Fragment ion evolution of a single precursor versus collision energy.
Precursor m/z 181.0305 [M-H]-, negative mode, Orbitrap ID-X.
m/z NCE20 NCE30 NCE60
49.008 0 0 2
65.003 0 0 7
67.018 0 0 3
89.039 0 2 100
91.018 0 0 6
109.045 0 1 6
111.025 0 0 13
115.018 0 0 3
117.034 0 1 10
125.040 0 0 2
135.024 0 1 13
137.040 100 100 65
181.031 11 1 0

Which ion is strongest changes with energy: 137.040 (C8H6FO-) at the low end, 89.039 (C7H5-) at the high end.
{"formula": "C9H7FO3", "smiles": "O=C(O)C1Cc2cccc(F)c2O1"}
